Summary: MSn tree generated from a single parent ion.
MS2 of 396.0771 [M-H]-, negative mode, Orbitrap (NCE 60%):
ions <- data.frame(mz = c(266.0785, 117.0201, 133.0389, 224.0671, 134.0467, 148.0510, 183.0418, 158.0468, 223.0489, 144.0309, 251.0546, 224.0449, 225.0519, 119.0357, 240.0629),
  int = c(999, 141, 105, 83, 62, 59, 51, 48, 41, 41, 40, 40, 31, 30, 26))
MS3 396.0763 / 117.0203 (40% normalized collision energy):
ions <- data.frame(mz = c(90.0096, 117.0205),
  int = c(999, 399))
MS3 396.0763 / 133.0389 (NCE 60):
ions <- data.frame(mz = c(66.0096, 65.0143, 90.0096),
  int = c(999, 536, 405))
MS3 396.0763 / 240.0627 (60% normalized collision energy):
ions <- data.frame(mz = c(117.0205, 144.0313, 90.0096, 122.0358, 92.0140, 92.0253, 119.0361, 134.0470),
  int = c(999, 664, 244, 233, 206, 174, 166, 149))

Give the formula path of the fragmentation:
C18H12ClFN7O-, minus C13H11ClFN3O gives C5HN4-
C18H12ClFN7O-, minus C8H6ClF gives C10H6N7O-
Chemical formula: C18H13ClFN7O
Any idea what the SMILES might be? Cc1nn(-c2ncnc3nc[nH]c23)c2c1C(c1ccc(F)cc1Cl)CC(=O)N2
Record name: TM-N1324
